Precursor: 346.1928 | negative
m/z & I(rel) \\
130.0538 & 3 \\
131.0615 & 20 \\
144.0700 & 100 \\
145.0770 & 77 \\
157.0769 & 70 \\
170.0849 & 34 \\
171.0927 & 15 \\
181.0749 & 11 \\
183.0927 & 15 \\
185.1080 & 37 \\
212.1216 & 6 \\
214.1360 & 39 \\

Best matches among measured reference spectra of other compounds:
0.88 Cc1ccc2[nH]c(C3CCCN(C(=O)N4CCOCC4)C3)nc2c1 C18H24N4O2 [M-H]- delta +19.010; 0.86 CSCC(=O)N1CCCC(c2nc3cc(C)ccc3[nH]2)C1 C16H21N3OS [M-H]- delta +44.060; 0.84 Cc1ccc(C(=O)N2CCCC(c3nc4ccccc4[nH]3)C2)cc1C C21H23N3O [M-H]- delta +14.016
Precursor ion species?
[M-H]-
Neutral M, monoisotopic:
347.1998
Formulas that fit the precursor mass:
C22H25N3O (+0.9 ppm), C14H26F5N3O (+1.4 ppm), C14H29N5O3S (+2.8 ppm); 28 CHNOPSFCl formulas within 10 ppm
Suggest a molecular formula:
C22H25N3O
Identify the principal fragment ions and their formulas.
214.1360 C13H16N3-, 185.1080 C12H13N2-, 157.0769 C10H9N2-, 145.0770 C9H9N2-, 144.0700 C9H8N2-
Canonical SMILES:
Cc1ccc2[nH]c(C3CCCN(C(=O)c4c(C)cccc4C)C3)nc2c1
MS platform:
Bruker timsTOF Pro 2
Collision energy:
60 eV
CCS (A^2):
190.4
